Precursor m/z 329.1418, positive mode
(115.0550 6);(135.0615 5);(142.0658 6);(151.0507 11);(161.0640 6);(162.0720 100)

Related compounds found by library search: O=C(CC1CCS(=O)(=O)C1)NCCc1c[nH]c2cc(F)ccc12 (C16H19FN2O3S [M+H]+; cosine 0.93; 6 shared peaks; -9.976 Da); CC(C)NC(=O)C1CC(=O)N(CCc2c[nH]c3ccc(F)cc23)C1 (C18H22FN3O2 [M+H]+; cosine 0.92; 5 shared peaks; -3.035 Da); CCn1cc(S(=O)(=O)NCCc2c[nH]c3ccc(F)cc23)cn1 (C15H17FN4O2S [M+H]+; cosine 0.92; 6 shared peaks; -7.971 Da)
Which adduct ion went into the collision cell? [M+H]+
Elemental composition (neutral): C17H17FN4O2
Major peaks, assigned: 162.0720 C10H9FN+; 161.0640 C10H8FN+; 151.0507 C7H7N2O2+
Substructure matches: amide, benzene ring, indole, aryl fluoride
Connectivity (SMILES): Cc1n[nH]c(=O)c(C(=O)NCCc2c[nH]c3ccc(F)cc23)c1C
Name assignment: N-[2-(5-fluoro-1H-indol-3-yl)ethyl]-5,6-dimethyl-3-oxo-2,3-dihydropyridazine-4-carboxamide
Instrument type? Bruker timsTOF Pro 2
Which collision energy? 40 eV
